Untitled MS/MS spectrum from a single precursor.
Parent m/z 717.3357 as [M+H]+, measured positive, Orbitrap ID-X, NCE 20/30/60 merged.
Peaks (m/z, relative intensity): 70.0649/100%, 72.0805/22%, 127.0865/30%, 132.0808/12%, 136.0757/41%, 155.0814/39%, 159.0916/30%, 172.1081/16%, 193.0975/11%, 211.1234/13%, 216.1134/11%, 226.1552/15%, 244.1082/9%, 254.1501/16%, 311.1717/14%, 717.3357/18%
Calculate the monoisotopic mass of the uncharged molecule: 716.3282
Which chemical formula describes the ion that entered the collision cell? C36H45N8O8+
MS2 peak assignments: 159.0916 C10H11N2+; 136.0757 C8H10NO+; 132.0808 C9H10N+; 72.0805 C4H10N+; 70.0649 C4H8N+
From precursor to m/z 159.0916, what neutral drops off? C26H34N6O8
Which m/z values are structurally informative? 159.0916 = tryptophan immonium; 136.0757 = tyrosine immonium; 72.0805 = valine immonium; 70.0649 = pyrrolinium (proline/pyrrolidine immonium)
Suggest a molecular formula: C36H44N8O8
How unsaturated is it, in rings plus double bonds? 19
What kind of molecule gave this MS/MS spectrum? Organic acids and derivatives > Carboxylic acids and derivatives > Amino acids, peptides, and analogues
Which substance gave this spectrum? Cyclo(glycyltryptophylprolylglycylvalylglycyltyrosyl)
Enter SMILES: c1[nH]c2ccccc2c1CC1NC(=O)CNC(=O)C(Cc2ccc(O)cc2)NC(=O)CNC(=O)C(C(C)C)NC(=O)CNC(=O)C2CCCN2C1=O
